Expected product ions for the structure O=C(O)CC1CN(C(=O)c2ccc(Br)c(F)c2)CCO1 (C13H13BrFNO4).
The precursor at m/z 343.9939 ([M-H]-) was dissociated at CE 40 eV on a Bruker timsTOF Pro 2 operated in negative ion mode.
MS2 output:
78.919,27 [Br-]
172.941,100 [C6H3BrF-]
216.931,27
